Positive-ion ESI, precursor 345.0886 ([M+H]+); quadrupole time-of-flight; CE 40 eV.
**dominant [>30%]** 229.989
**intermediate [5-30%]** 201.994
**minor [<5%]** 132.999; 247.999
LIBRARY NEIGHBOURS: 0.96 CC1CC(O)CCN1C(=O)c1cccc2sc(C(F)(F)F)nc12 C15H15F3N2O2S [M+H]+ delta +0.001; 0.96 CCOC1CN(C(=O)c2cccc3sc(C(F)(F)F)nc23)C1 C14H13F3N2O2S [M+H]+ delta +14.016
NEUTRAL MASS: 344.0806
FORMULA: C15H15F3N2O2S
FRAGMENTS: 229.989 C9H3F3NOS+; 201.994 C8H3F3NS+
SMILES: COC1CCCN(C(=O)c2cccc3sc(C(F)(F)F)nc23)C1
